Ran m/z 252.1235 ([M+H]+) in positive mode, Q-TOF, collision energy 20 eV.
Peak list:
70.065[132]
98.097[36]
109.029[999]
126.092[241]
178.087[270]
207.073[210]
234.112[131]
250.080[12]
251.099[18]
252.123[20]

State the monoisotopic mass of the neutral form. 251.1158. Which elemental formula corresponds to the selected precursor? C13H18NO4+. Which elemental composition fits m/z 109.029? C6H5O2+. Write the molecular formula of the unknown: C13H17NO4. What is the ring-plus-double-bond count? 6. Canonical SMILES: Cc1ccoc1C(=O)N(CC(C)C(=O)O)C1CC1.
